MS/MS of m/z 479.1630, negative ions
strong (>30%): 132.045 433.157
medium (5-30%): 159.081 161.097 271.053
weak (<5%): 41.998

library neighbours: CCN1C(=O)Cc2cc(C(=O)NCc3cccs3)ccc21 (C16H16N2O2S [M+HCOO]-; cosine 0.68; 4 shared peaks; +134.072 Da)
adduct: [M+HCOO]-
formula: C25H26N2O3S
fragments: 433.157 C25H25N2O3S-; 161.097 C11H13O-; 132.045 C8H6NO-
smiles: O=C(Cc1ccc(NC(=O)C2(c3ccccc3)CCOCC2)cc1)NCc1cccs1
instrument: Orbitrap ID-X, MSn scans merged into one pseudo-MS2
collision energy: NCE 15/20/40/60 merged
